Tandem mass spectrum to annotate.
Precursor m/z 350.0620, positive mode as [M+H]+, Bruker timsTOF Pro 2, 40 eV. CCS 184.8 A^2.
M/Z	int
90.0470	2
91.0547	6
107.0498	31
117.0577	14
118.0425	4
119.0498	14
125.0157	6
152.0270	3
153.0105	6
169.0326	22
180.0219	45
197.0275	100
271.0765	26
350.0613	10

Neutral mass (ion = [M+H]+): 350.0620 - 1.0073 = 349.0547 Da.
Accurate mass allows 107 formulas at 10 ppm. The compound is C17H16ClNO3S (+2.2 ppm, 10 rings plus double bonds).
Going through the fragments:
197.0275 C9H9O3S+, loss of C8H8ClN
180.0219 C9H7ClNO+, loss of C8H10O2S
169.0326 C8H9O2S+, loss of C9H8ClNO
125.0157 C7H6Cl+, loss of C10H11NO3S; chlorobenzyl
119.0498 C8H7O+, loss of C9H10ClNO2S
117.0577 C8H7N+, loss of C9H10ClO3S
91.0547 C7H7+, loss of C10H10ClNO3S; benzyl/tropylium
The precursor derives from 4-chloro-2-(5-methanesulfonyl-2-methylbenzoyl)-2,3-dihydro-1H-isoindole (C17H16ClNO3S), SMILES c1(C)ccc(S(C)(=O)=O)cc1C(=O)N1Cc2cccc(Cl)c2C1.
